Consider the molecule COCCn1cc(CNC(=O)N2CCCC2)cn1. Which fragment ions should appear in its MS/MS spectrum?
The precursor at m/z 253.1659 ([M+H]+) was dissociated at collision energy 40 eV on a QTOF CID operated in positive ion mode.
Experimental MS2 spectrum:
HIGH [30-100%]: 139.0873; 81.0451; 98.0603; 150.0668; 95.0609; 107.0607; 127.0873; 182.0931
MID [5-30%]: 109.0759; 80.0501
LOW [0-5%]: 124.0514; 69.0453
